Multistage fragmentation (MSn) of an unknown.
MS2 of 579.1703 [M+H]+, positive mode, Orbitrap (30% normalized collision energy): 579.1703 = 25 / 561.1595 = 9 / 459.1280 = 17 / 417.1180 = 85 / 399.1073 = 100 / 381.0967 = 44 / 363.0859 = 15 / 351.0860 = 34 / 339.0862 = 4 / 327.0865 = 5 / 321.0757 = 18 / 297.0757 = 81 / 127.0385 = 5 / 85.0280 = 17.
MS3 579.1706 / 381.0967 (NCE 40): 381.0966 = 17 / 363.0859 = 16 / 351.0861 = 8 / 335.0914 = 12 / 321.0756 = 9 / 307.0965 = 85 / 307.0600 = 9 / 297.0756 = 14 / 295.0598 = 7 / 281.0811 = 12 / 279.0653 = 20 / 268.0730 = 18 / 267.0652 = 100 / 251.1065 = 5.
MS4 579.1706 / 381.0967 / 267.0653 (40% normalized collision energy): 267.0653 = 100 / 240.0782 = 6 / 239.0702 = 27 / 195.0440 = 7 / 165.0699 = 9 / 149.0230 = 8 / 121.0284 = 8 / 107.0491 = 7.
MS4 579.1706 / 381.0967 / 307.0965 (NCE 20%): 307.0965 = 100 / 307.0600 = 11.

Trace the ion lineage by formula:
C27H31O14+, minus C6H14O7 gives C21H17O7+, minus C5H6O3 gives C16H11O4+
What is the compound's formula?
C27H30O14
Class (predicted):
Isoflavonoids
Deduced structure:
O=c1c(-c2ccc(OC3OC(CO)C(O)C(O)C3O)cc2)coc2c(C3OC(CO)C(O)C(O)C3O)c(O)ccc12
